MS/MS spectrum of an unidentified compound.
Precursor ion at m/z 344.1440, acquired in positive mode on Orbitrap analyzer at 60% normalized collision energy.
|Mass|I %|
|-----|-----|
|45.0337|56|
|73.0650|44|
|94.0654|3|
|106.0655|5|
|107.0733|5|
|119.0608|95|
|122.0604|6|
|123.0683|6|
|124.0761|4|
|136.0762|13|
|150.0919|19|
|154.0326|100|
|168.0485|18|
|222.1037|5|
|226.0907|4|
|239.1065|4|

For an [M+H]+ ion, the uncharged species has mass 344.1440 - 1.0073 = 343.1367 Da.
Q: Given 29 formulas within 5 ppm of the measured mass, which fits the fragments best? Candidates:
C15H22FN3O3S +0.4 ppm, 98%
C9H23FN7O2PS +3.4 ppm, 75%
C18H21N3O2S +3.7 ppm, 100%
Fragment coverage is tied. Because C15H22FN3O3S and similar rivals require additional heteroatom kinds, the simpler C18H21N3O2S is chosen (+3.7 ppm; RDBE 10).
Fragment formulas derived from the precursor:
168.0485 C8H10NOS+, loss of C10H12N2O
154.0326 C7H8NOS+, loss of C11H14N2O
150.0919 C9H12NO+, loss of C9H10N2OS
136.0762 C8H10NO+, loss of C10H12N2OS
123.0683 C7H9NO+, loss of C11H13N2OS
122.0604 C7H8NO+, loss of C11H14N2OS
119.0608 C7H7N2+, loss of C11H15NO2S
73.0650 C4H9O+, loss of C14H13N3OS
45.0337 C2H5O+, loss of C16H17N3OS
Taken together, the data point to COCCCOc1ccnc(CSc2nc3ccccc3[nH]2)c1C (C18H21N3O2S).
